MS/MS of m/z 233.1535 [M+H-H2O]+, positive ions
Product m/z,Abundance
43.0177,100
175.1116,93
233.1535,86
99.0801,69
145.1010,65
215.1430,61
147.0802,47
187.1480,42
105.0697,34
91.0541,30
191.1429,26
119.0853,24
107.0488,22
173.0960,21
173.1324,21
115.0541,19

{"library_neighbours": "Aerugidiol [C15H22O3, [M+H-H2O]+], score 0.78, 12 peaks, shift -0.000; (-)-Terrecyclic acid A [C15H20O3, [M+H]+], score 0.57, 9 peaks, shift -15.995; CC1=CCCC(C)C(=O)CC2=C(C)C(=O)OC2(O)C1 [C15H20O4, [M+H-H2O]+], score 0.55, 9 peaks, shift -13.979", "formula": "C15H22O3", "fragments": "215.1430 C15H19O+; 187.1480 C14H19+; 175.1116 C12H15O+; 147.0802 C10H11O+; 145.1010 C11H13+; 105.0697 C8H9+; 99.0801 C6H11O+; 43.0177 C2H3O+", "neutral_losses": "H2O (water) to 215.1430", "np_class": "Terpenoids / Sesquiterpenoids", "smiles": "CC1=CC(=O)C(=C(C)C)CC2(O)C1CCC2(C)O", "name": "Procurcumadiol", "main_genus": "Curcuma", "instrument": "Orbitrap ID-X, MSn scans merged into one pseudo-MS2", "collision_energy": "NCE 20/30/40/60 merged"}
